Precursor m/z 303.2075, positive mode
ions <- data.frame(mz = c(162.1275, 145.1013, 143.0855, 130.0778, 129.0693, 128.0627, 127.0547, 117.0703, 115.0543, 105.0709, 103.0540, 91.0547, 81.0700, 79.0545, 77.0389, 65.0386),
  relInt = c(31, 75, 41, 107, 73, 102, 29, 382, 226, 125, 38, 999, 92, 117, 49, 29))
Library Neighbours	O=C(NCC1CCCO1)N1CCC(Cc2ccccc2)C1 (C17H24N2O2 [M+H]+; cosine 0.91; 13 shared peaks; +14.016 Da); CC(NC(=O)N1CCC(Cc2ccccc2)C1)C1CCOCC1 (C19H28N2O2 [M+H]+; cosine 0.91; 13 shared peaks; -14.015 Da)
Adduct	[M+H]+
Formula	C18H26N2O2
Precursor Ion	C18H27N2O2+
Fragments	130.0778 C10H10+; 128.0627 C10H8+; 117.0703 C9H9+; 115.0543 C9H7+; 105.0709 C8H9+; 91.0547 C7H7+; 81.0700 C6H9+; 79.0545 C6H7+
Smiles	O=C(NC1CCC(O)CC1)N1CCC(Cc2ccccc2)C1
Name	3-benzyl-N-[(1r,4r)-4-hydroxycyclohexyl]pyrrolidine-1-carboxamide
Instrument	Bruker timsTOF Pro 2
Collision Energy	60 eV
Ccs	178.8
